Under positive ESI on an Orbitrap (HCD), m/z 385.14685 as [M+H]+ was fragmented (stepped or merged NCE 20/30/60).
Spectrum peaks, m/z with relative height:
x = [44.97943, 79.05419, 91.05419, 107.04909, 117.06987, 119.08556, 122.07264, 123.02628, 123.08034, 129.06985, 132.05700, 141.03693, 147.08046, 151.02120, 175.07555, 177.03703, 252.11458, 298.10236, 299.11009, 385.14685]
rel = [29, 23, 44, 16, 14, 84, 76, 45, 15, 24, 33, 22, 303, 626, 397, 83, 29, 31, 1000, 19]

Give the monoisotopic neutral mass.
384.1395
Top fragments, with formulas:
299.11009 C18H19O2S+; 175.07555 C11H11O2+; 151.02120 C8H7OS+; 147.08046 C10H11O+; 119.08556 C9H11+
Suggest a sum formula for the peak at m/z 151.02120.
C8H7OS+
Neutral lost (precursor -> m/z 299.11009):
C4H6O2
Chemical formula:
C22H24O4S
Calc. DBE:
11
Give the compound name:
Elafibranor
Structure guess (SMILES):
CSc1ccc(C(=O)C=Cc2cc(C)c(OC(C)(C)C(=O)O)c(C)c2)cc1
